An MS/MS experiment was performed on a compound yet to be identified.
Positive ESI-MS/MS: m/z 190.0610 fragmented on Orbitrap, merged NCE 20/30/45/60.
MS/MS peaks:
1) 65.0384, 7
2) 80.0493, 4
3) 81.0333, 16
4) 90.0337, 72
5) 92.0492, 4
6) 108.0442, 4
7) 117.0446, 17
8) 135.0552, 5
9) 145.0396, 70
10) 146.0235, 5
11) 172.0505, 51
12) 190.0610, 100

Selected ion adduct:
[M+H]+
Anyone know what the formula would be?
C9H7N3O2
Putative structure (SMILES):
O=C(O)c1ccccc1-n1cncn1
